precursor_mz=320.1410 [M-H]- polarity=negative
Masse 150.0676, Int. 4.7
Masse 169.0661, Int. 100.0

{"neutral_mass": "321.1477", "candidate_formulas": "C13H24ClF4NO (+0.1 ppm), C13H25Cl2N5 (-1.3 ppm), C10H21FN7O2P (+1.4 ppm), C19H19N3O2 (+1.7 ppm); 19 CHNOPSFCl formulas within 5 ppm", "formula": "C19H19N3O2", "smiles": "Cc1cc(C(=O)NCCOc2ccccc2-c2ccccc2)n[nH]1", "instrument": "Orbitrap ID-X", "collision_energy": "20% (normalized)"}
